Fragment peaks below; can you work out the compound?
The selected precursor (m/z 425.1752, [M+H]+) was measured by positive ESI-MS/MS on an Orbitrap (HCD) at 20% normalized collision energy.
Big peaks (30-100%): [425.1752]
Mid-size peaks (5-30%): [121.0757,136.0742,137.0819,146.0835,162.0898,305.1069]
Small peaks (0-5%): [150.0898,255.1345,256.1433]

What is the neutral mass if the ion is [M+H]+? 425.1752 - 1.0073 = 424.1679 Da.
Of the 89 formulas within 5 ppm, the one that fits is C21H24N6O2S (-0.5 ppm, RDBE 13).
Identify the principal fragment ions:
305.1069 C14H17N4O2S+, loss of C7H8N2
162.0898 C8H10N4+, loss of C13H15N2O2S
146.0835 C9H10N2+, loss of C12H15N4O2S
137.0819 C6H9N4+, loss of C15H16N2O2S
136.0742 C6H8N4+, loss of C15H17N2O2S
Bond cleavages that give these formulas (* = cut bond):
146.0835 *CCN(CC*)c1ccccn1
Taken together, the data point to 5-(4-ETHYLBENZENESULFONYL)-2-[4-(PYRIDIN-2-YL)PIPERAZIN-1-YL]PYRIMIDIN-4-AMINE (C21H24N6O2S; CCc1ccc(S(=O)(=O)c2cnc(N3CCN(c4ccccn4)CC3)nc2N)cc1).
